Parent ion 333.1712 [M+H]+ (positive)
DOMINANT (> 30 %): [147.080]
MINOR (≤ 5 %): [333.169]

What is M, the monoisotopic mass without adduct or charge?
332.1637
Formulas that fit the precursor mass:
C20H20N4O (+0.6 ppm), C14H27F3O3S (+1.9 ppm), C10H26F2N6S2 (+3.3 ppm), C10H26FN4O5P (+4.3 ppm), C10H21FN10S (-4.9 ppm); 23 CHNOPSFCl formulas within 5 ppm
Elemental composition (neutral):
C20H20N4O
Q: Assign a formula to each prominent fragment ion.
147.080 C10H11O+
What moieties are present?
amide; benzene ring; pyridine
What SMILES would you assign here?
Cc1cc(C)cc(C)c1C(=O)NCc1nccnc1-c1cccnc1
Instrument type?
Orbitrap ID-X
Collision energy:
NCE 20
